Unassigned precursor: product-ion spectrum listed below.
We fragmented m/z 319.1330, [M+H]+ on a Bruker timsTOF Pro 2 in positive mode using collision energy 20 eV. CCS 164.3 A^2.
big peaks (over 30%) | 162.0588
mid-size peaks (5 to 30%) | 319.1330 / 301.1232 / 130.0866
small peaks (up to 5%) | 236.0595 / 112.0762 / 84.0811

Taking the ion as [M+H]+, the neutral mass is 319.1330 - 1.0073 = 318.1257 Da.
The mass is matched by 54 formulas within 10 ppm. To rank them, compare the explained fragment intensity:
C11H16F2N6O3 +1.7 ppm, 100%
C13H22N2O5S +2.5 ppm, 100%
C10H23FN2O6S -1.1 ppm, 95%
Explained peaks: C13H22N2O5S ties C11H16F2N6O3. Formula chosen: C13H22N2O5S (+2.5 ppm, RDBE 4).
The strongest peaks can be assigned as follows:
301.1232 C13H21N2O4S+, loss of water (H2O)
162.0588 C6H12NO2S+, loss of C7H11NO3
130.0866 C6H12NO2+, loss of C7H11NO3S
Structural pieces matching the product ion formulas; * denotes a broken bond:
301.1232 *C(=O)C1CCCN(C(=O)C2CCCCN2S(C)(=O)=O)C1
162.0588 *C1CCCCN1S(C)(=O)=O
130.0866 *N1CCCC(C(=O)O)C1
All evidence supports C13H22N2O5S with the connectivity C1(C(=O)O)CCCN(C(=O)C2CCCCN2S(C)(=O)=O)C1.
